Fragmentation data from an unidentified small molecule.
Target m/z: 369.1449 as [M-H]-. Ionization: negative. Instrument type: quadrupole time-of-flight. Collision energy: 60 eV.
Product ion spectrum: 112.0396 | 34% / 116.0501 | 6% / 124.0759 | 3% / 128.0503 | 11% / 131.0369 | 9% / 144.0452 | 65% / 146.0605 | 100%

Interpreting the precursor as [M-H]- gives M = 369.1449 + 1.0073, i.e. 370.1522 Da.
Only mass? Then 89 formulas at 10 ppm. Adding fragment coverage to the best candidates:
C15H23ClN6O3 +0.4 ppm, 100%
C14H23N6O4P +0.9 ppm, 100%
C20H22N2O5 -1.9 ppm, 100%
C16H18F4N6 -2.0 ppm, 100%
In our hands C20H22N2O5 and C16H18F4N6 covered the product ions equally; we went with C20H22N2O5 (-1.9 ppm, RDBE 11).
Subformula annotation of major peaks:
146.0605 C9H8NO-, loss of C11H13NO4
144.0452 C9H6NO-, loss of C11H15NO4
128.0503 C9H6N-, loss of C11H15NO5
116.0501 C8H6N-, loss of C12H15NO5
112.0396 C5H6NO2-, loss of C15H15NO3
Product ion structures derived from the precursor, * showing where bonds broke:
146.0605 *N1C(=O)CCc2ccccc21
144.0452 *N1C(=O)CCc2ccccc21
Confirmed: Cc1oc(CN(C)C(=O)CCN2C(=O)CCc3ccccc32)cc1C(=O)O (C20H22N2O5).
